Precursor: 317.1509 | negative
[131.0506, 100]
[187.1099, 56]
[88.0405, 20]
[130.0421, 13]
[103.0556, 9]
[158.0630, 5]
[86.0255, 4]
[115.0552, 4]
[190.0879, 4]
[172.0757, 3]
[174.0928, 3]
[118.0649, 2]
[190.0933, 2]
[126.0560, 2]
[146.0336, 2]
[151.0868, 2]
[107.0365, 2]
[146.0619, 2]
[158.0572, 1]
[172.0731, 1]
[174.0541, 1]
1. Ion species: [M-H]-
2. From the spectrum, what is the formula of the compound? C17H22N2O4
3. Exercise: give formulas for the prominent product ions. 187.1099 C8H15N2O3-, 131.0506 C9H7O-, 130.0421 C9H6O-, 103.0556 C8H7-, 88.0405 C3H6NO2-
4. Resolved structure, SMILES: CN(CC(=O)O)CC1CN(C(=O)C2Cc3ccccc32)CCO1
5. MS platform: Bruker timsTOF Pro 2
6. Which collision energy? 40 eV
7. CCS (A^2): 179.3
